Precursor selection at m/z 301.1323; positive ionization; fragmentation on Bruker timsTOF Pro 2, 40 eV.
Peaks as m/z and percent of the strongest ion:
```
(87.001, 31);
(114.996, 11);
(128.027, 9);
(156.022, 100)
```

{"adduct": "[M+H]+", "fragments": "156.022 C7H7ClNO+; 128.027 C6H7ClN+", "formula": "C14H21ClN2O3", "smiles": "COc1ncc(CN2CC(CO)OC(C)(C)C2)cc1Cl", "name": "{4-[(5-chloro-6-methoxypyridin-3-yl)methyl]-6,6-dimethylmorpholin-2-yl}methanol"}
